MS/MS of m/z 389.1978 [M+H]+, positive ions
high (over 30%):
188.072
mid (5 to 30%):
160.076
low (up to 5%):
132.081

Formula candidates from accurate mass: C23H24N4O2 (+1.5 ppm), C15H25F5N4O2 (+1.9 ppm), C15H29ClN8S (-4.9 ppm), C12H30Cl2N8O2 (+9.4 ppm); 87 CHNOPSFCl formulas within 10 ppm. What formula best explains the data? C23H24N4O2. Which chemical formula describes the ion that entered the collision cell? C23H25N4O2+. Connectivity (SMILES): N#Cc1ccc(CN2CCN(C(=O)c3ccccc3N3CCCC3=O)CC2)cc1. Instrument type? Bruker timsTOF Pro 2. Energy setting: 40 eV. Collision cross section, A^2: 192.2.
